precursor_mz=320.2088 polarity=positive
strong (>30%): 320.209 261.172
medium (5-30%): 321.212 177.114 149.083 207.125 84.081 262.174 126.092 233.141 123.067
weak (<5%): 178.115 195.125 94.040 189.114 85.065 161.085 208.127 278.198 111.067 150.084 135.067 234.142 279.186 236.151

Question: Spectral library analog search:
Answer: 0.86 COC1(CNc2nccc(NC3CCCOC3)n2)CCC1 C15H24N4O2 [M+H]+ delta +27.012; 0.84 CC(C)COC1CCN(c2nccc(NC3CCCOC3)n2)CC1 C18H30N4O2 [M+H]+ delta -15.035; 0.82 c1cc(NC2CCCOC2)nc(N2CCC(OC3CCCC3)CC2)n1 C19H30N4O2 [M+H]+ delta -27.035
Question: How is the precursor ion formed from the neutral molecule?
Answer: [M+H]+
Question: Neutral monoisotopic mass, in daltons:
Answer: 319.2008
Question: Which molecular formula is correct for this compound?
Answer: C16H25N5O2
Question: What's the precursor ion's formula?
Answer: C16H26N5O2+
Question: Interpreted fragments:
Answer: 261.172 C14H21N4O+, 233.141 C12H17N4O+, 207.125 C10H15N4O+, 177.114 C9H13N4+, 149.083 C7H9N4+, 126.092 C7H12NO+, 123.067 C5H7N4+, 84.081 C5H10N+
Question: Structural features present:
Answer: amide, piperidine, pyrimidine
Question: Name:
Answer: N-(1-{4-[(oxan-3-yl)amino]pyrimidin-2-yl}piperidin-3-yl)acetamide
Question: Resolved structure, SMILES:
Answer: CC(=O)NC1CCCN(c2nccc(NC3CCCOC3)n2)C1
Question: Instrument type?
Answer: Bruker timsTOF Pro 2
Question: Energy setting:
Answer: stepped 20/40/60 eV
Question: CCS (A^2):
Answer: 179.4
